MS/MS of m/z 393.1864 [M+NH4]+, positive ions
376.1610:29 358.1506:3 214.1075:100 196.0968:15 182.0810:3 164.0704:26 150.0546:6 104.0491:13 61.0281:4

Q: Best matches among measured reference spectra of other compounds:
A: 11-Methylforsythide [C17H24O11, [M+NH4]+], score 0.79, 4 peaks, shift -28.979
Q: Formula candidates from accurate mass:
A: C11H30N5O3PS2 (-0.5 ppm), C16H25NO9 (-1.0 ppm), C19H28Cl2FNO (-1.7 ppm); 41 CHNOPSFCl formulas within 5 ppm
Q: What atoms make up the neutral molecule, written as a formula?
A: C16H25NO9
Q: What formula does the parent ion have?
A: C16H29N2O9+
Q: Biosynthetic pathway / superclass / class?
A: Amino acids and Peptides / Amino acid glycosides
Q: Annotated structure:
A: COC1CC(OC2OC(CO)C(O)C(O)C2O)C(=CC#N)C(O)C1OC
Q: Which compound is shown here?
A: Simmondsin
Q: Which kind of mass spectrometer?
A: Orbitrap ID-X
Q: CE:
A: 15% (normalized)
